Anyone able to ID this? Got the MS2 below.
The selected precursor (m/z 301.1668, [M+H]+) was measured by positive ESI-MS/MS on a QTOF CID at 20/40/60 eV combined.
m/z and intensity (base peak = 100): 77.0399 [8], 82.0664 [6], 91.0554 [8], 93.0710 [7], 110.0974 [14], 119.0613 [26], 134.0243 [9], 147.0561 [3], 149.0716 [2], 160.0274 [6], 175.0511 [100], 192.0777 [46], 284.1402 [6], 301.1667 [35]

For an [M+H]+ ion, the uncharged species has mass 301.1668 - 1.0073 = 300.1595 Da.
Accurate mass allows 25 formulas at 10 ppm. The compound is C16H20N4O2 (+3.0 ppm, 9 rings plus double bonds).
Product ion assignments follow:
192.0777 C9H10N3O2+, loss of C7H11N
175.0511 C9H7N2O2+, loss of C7H14N2
134.0243 C7H4NO2+, loss of C9H17N3
119.0613 C7H7N2+, loss of C9H14N2O2
110.0974 C7H12N+, loss of C9H9N3O2
91.0554 C7H7+, loss of C9H14N4O2
77.0399 C6H5+, loss of C10H16N4O2
ID: c1(-c2cnn(C)c2)ccoc1C(=O)NC1CC(N)C12CCC2  FORMULA: C16H20N4O2
